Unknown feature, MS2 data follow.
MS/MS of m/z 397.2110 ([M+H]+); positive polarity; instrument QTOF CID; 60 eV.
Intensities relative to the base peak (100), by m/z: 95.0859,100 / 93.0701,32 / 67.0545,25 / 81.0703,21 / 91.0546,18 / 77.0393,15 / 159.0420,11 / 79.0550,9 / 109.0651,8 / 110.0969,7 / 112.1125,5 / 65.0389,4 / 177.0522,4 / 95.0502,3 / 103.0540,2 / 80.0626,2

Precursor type [M+H]+; M(neutral) = 397.2110 - 1.0073 = 396.2037 Da.
Accurate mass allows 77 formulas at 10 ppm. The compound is C21H27F3N2O2 (+3.2 ppm, 8 rings plus double bonds).
Consistent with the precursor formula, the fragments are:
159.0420 C8H6F3+, loss of C13H22N2O2
109.0651 C7H9O+, loss of C14H19F3N2O
95.0859 C7H11+, loss of C14H17F3N2O2
93.0701 C7H9+, loss of C14H19F3N2O2
91.0546 C7H7+, loss of C14H21F3N2O2
81.0703 C6H9+, loss of C15H19F3N2O2
67.0545 C5H7+, loss of C16H21F3N2O2
Confirmed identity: N-({4-[3-(trifluoromethyl)phenyl]oxan-4-yl}methyl)-6-azaspiro[3.4]octane-6-carboxamide, C21H27F3N2O2, O=C(NCC1(c2cccc(C(F)(F)F)c2)CCOCC1)N1CCC2(CCC2)C1
